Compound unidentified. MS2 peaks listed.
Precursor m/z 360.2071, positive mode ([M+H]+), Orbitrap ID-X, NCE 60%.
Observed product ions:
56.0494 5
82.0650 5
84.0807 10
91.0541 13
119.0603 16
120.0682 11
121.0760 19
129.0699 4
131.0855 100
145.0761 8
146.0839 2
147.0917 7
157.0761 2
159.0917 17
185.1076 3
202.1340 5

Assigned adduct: [M+H]+. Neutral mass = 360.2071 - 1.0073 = 359.1998 Da.
Searched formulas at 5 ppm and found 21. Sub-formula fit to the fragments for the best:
C23H25N3O +0.2 ppm, 100%
C13H23F2N9O +1.3 ppm, 98%
C20H26FN3O2 -3.0 ppm, 100%
C18H25F4N3 +3.8 ppm, 98%
C16H22FN9 +4.5 ppm, 100%
Product-ion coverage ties C23H25N3O with C16H22FN9; formula assigned as C23H25N3O (+0.2 ppm, RDBE 13).
Here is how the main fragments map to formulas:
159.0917 C10H11N2+, loss of C13H15NO
131.0855 C10H11+, loss of C13H15N3O
119.0603 C7H7N2+, loss of C16H19NO
91.0541 C7H7+, loss of C16H19N3O; benzyl/tropylium
84.0807 C5H10N+, loss of C18H16N2O; tetrahydropyridinium (piperidine type)
Structural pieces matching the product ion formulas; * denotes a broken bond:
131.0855 *C1CCCc2ccccc21
119.0603 *c1c[nH]c2ncccc12
91.0541 *Cc1ccccc1*
84.0807 *C1CCN(*)CC1
Correct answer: O=C(C1CCCc2ccccc21)N1CCC(c2c[nH]c3ncccc23)CC1 with formula C23H25N3O
